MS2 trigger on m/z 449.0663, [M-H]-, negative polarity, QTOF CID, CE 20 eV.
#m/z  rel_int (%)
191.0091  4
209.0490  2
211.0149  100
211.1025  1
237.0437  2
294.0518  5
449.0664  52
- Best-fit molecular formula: C20H17ClF2N4O2S
- Which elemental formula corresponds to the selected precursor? C20H16ClF2N4O2S-
- Assigned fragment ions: 294.0518 C13H10F2N3OS-, 211.0149 C9H5F2N2S-
- Structure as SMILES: CN(CC(=O)Nc1nc(-c2cc(F)ccc2F)cs1)CC(=O)Nc1ccccc1Cl
